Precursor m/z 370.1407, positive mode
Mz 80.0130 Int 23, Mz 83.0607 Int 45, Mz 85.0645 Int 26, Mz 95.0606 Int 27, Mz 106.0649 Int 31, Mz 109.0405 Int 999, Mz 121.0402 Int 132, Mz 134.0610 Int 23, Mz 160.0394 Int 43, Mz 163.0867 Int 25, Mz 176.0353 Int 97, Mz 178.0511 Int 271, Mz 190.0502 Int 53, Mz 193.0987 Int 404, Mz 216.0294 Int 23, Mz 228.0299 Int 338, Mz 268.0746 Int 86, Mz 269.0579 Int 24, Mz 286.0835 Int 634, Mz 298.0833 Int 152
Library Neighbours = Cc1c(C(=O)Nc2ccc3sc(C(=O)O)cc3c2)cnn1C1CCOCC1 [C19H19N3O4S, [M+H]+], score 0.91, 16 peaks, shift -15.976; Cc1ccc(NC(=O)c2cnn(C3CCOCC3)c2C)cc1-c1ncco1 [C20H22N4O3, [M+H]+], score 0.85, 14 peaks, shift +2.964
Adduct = [M+H]+
Formula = C19H19N3O5
Precursor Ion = C19H20N3O5+
Smiles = C1CC(n2ncc(C(=O)Nc3ccc4oc(C(=O)O)cc4c3)c2C)CCO1
Name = 5-[5-methyl-1-(oxan-4-yl)-1H-pyrazole-4-amido]-1-benzofuran-2-carboxylic acid
Instrument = Bruker timsTOF Pro 2
Collision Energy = 40 eV
Ccs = 195.8
